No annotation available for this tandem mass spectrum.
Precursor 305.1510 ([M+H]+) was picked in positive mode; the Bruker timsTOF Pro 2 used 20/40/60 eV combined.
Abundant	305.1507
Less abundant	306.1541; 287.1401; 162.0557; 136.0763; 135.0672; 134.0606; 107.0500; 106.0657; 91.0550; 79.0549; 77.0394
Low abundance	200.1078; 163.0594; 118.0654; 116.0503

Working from [M+H]+: M = 305.1510 - 1.0073 = 304.1437 Da.
Accurate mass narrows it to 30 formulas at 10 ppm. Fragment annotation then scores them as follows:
C9H20N8O2S +2.4 ppm, 63%
C16H20N2O4 +4.7 ppm, 82%
C16H21ClN4 -5.8 ppm, 62%
C10H21N6O3P +8.0 ppm, 66%
Formula C16H20N2O4 matches the most product ion signal (+4.7 ppm, 8 rings plus double bonds).
Reading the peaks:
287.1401 C16H19N2O3+, loss of water (H2O)
162.0557 C9H8NO2+, loss of C7H13NO2
136.0763 C8H10NO+, loss of C8H11NO3
134.0606 C8H8NO+, loss of C8H13NO3
107.0500 C7H7O+, loss of C9H14N2O3
106.0657 C7H8N+, loss of C9H13NO4
91.0550 C7H7+, loss of C9H14N2O4
79.0549 C6H7+, loss of C10H14N2O4
77.0394 C6H5+, loss of C10H16N2O4
Cleaved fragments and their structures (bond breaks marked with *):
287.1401 *C(=O)CC1CCN(C(=O)c2cc(C3CC3)[nH]c(=O)c2)CC1
162.0557 *C(=O)c1cc(C2CC2)[nH]c(=O)c1
136.0763 *c1cc(C2CC2)[nH]c(=O)c1
134.0606 *c1cc(C2CC2)[nH]c(=O)c1
All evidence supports C16H20N2O4 with the connectivity O=C(O)CC1CCN(C(=O)c2cc(C3CC3)[nH]c(=O)c2)CC1.
